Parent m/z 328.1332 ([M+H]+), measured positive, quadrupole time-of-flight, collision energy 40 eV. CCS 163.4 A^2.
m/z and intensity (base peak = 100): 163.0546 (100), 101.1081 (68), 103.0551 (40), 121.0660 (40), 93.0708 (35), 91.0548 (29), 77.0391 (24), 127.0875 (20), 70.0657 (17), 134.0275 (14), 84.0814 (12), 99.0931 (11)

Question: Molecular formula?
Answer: C14H21N3O4S
Question: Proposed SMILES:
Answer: CCC1C(=O)NCCN1S(=O)(=O)N1CCCC1c1ccco1
Question: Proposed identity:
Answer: 3-ethyl-4-{[2-(furan-2-yl)pyrrolidin-1-yl]sulfonyl}piperazin-2-one
